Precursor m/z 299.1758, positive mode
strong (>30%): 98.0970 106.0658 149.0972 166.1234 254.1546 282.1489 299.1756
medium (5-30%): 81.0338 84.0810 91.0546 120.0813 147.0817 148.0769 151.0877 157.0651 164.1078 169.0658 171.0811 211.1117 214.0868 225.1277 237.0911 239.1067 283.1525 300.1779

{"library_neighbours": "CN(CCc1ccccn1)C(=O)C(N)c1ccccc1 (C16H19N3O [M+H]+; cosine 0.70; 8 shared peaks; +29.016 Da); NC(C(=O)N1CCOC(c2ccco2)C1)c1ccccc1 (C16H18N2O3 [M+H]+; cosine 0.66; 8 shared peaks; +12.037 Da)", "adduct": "[M+H]+", "neutral_mass": "298.1681", "formula": "C18H22N2O2", "fragments": "282.1489 C18H20NO2+, 166.1234 C10H16NO+, 106.0658 C7H8N+", "diagnostic_ions": "84.0810 = tetrahydropyridinium (piperidine type)", "smiles": "CC1CCN(C(=O)C(N)c2ccccc2)C(c2ccco2)C1", "name": "2-amino-1-[2-(furan-2-yl)-4-methylpiperidin-1-yl]-2-phenylethan-1-one", "instrument": "Bruker timsTOF Pro 2", "collision_energy": "20 eV", "ccs": "169.4"}
